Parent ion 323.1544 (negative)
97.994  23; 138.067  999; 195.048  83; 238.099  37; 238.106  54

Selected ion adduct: [M-H]-
neutral_monoisotopic_mass: 324.1620
Formulas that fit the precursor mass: C15H24N4O2S (-1.0 ppm), C20H21FN2O (-6.5 ppm), C14H29ClN2O2S (-6.6 ppm), C10H22ClFN8O (+8.5 ppm), C18H20N4O2 (+9.4 ppm); 32 CHNOPSFCl formulas within 10 ppm
Chemical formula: C15H24N4O2S
Detected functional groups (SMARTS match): amide; urea; pyrrolidine; thiazole
Report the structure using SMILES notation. CC(C)NC(=O)N1CCCC1C(=O)Nc1ncc(C(C)C)s1
Instrument: Bruker timsTOF Pro 2
Collision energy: 40 eV
CCS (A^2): 182.8
